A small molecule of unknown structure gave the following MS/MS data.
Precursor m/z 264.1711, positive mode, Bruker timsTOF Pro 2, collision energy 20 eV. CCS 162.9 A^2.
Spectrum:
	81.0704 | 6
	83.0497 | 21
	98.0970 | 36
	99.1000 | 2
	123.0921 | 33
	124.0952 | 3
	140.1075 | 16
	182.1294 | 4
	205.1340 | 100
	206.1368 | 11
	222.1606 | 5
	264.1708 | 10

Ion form [M+H]+; neutral M computed as 264.1711 - 1.0073 = 263.1638.
Accurate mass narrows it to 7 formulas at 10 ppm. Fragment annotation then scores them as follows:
C14H21N3O2 +1.7 ppm, 93%
C11H22FN3O3 -2.6 ppm, 33%
C9H22ClN7 +4.9 ppm, 62%
C7H18FN9O +7.6 ppm, 86%
Looks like C14H21N3O2 is the answer: fragments fit, +1.7 ppm, RDBE 6.
Going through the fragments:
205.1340 C12H17N2O+, loss of C2H5NO
140.1075 C8H14NO+, loss of C6H8N2O
123.0921 C7H11N2+, loss of C7H11NO2
98.0970 C6H12N+, loss of C8H10N2O2
83.0497 C5H7O+, loss of C9H15N3O
Parts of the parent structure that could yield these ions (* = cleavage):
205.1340 *C1(c2noc(C3CC3C)n2)CCCCC1
140.1075 *C1(NC(C)=O)CCCCC1
98.0970 *NC1(*)CCCCC1
Correct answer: C1CCCC(NC(C)=O)(c2noc(C3CC3C)n2)C1 with formula C14H21N3O2
